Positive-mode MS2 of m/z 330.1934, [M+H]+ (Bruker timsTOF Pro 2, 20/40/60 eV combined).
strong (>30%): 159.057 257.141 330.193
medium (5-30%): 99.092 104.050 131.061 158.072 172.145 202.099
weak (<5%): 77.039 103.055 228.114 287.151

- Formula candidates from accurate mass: C15H28N3O3P (-2.1 ppm), C17H23N5O2 (+2.9 ppm), C9H27N7O4S (+4.9 ppm), C11H28ClN5O4 (+9.5 ppm); 25 CHNOPSFCl formulas within 10 ppm
- Molecular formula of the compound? C17H23N5O2
- Identify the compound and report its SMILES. C(=O)(CN1CCN(C(=O)c2n[nH]c3ccc(C)cc23)CC1)NCC
